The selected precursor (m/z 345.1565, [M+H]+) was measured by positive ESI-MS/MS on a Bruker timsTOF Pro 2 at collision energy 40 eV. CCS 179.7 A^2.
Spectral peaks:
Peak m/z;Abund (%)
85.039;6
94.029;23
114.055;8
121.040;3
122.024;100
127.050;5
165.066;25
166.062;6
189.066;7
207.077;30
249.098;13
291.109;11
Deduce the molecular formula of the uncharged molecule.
C17H20N4O4
Give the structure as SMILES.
Cc1nnc(C2CN(C(=O)c3ccnc(OC4CCC4)c3)CCO2)o1
